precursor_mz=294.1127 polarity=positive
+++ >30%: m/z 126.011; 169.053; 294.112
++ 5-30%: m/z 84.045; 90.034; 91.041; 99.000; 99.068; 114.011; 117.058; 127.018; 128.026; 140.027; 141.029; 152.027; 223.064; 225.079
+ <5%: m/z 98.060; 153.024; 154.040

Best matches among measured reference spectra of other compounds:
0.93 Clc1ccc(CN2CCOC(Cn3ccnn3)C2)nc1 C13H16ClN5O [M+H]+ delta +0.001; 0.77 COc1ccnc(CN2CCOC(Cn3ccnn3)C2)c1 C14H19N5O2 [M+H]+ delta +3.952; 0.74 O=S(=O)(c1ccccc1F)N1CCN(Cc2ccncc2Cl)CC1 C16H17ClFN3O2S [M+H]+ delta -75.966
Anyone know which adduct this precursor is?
[M+H]+
Assigned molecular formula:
C13H16ClN5O
Q: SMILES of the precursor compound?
Clc1cccnc1CN1CCOC(Cn2ccnn2)C1
Instrument:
Bruker timsTOF Pro 2
Which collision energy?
20/40/60 eV combined
CCS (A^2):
158.5
